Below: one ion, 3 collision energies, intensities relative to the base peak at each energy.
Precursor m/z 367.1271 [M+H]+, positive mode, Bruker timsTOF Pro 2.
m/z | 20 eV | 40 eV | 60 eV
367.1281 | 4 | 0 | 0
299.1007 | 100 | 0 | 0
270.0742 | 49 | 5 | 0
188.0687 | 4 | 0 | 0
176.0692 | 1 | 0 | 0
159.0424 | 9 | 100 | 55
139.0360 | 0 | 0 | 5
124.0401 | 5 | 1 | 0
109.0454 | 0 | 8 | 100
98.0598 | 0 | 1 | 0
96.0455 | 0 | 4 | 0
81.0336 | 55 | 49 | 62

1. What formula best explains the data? C18H17F3N2O3
2. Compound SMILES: O=C(NC(c1ccccc1)C(F)(F)F)C1CC(=O)N(Cc2ccco2)C1
